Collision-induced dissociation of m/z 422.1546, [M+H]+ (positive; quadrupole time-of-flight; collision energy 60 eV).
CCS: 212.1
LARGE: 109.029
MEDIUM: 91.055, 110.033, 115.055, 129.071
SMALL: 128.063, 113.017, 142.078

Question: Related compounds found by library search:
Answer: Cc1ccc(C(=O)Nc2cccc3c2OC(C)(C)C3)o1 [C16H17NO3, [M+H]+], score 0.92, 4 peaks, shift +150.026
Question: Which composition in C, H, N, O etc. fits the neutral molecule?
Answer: C23H23N3O3S
Question: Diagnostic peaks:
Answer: 91.055 = benzyl/tropylium
Question: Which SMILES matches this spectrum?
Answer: Cc1occc1C(=O)Nc1nc(CC(=O)N2CCCC2C=Cc2ccccc2)cs1
